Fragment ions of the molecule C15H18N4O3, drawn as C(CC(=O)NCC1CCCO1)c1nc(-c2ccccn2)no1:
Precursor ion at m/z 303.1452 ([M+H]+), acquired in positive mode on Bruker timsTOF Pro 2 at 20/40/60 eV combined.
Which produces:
78.0343,19 120.0564,90 174.0672,29 202.0630,22 219.0886,11 285.1353,11
303.1461,100
